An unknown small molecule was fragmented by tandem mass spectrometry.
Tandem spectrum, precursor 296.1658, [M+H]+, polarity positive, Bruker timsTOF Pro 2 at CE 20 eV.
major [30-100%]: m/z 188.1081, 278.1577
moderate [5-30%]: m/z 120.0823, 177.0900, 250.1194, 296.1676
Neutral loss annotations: H2O (water) to 278.1577. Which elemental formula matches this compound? C16H22FNO3. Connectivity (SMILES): Cc1ccc(OCCCC(=O)N2CC(F)CC2CO)cc1.
